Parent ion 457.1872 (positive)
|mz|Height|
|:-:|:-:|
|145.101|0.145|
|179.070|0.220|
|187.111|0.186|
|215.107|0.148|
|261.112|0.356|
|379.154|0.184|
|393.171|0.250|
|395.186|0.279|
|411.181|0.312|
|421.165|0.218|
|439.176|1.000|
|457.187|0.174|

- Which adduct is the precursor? [M+H]+
- Candidate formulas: C25H28O8 (+3.3 ppm), C17H32N2O10S (+4.7 ppm), C11H28F3N8O6P (-4.9 ppm), C11H31ClFN8O6P (+4.9 ppm); 120 CHNOPSFCl formulas within 5 ppm
- What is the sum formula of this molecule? C25H28O8
- Top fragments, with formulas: 439.176 C25H27O7+, 421.165 C25H25O6+, 411.181 C24H27O6+, 395.186 C24H27O5+, 393.171 C24H25O5+, 261.112 C15H17O4+, 187.111 C13H15O+, 179.070 C10H11O3+
- Rings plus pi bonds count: 12
- Name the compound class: 1,4-dioxepanes
- Give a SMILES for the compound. C=C1C2(C)CC3C4(C)OC(C5OC56C4=CC(=O)OC6(C)C)C3(C)C13C(=O)OC(C)C3(O)C2=O
- Instrument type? Orbitrap ID-X
- Which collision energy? NCE 20/30/60 merged
